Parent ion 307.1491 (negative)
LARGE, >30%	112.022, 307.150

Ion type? [M-H]-
Q: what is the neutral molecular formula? C16H24N2O2S
Which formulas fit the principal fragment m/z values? 112.022 C5H6NS-
Interpret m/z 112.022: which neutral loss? C11H17NO2
Elucidated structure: c1scc(C)c1NC(=O)NC1CC(OCC)C12CCCC2
Which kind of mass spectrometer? Bruker timsTOF Pro 2
Energy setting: 20 eV
Collision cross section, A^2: 180.9
